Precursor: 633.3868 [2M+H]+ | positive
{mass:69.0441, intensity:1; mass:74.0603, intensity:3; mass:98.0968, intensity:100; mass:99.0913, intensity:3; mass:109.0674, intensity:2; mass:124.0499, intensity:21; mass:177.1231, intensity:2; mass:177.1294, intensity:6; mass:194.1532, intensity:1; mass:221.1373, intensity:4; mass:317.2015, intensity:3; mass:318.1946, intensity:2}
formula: C17H24N4O2
fragments: 124.0499 C5H6N3O+, 99.0913 C5H11N2+, 98.0968 C6H12N+
smiles: CCc1ccc(C2CC(C)CCN2C(=O)Nc2cnn(C)c2)o1
instrument: Bruker timsTOF Pro 2
collision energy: 60 eV
ccs: 266.6
